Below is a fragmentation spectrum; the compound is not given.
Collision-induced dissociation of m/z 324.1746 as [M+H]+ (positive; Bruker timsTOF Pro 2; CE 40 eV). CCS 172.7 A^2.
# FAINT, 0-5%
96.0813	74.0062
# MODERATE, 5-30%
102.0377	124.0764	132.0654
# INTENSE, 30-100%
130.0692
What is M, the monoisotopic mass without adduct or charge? 323.1667
Which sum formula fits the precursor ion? C16H26N3O2S+
What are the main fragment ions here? 130.0692 C6H12NS+, 124.0764 C7H10NO+, 102.0377 C4H8NS+
What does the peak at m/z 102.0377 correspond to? C4H8NS+
Which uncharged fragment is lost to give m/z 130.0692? C10H14N2O2
MolecularFormula: C16H25N3O2S
DBE: 6
Identify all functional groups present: amide; tertiary amine; thioether; morpholine
Give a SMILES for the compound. CC(C(=O)N1CCOCC1c1cccn1C)N1CCSCC1
Best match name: 1-[3-(1-methyl-1H-pyrrol-2-yl)morpholin-4-yl]-2-(thiomorpholin-4-yl)propan-1-one
